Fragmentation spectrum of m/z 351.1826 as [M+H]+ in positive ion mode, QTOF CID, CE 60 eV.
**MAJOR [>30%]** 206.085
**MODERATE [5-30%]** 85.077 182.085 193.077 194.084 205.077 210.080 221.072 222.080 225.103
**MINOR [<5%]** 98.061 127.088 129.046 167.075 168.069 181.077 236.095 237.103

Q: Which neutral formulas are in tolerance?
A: C15H25F3N4S (+0.3 ppm), C13H22N10S (+1.0 ppm), C20H22N4O2 (+3.0 ppm), C17H26ClF3N2 (+4.7 ppm); 45 CHNOPSFCl formulas within 10 ppm
Q: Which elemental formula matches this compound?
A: C20H22N4O2
Q: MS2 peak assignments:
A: 222.080 C14H10N2O+; 210.080 C13H10N2O+; 206.085 C14H10N2+; 205.077 C14H9N2+; 194.084 C13H10N2+; 193.077 C13H9N2+; 182.085 C12H10N2+; 85.077 C4H9N2+
Q: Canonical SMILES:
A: c1cccc2nc(CN3CCNC(=O)CC3)n(-c3ccc(OC)cc3)c12
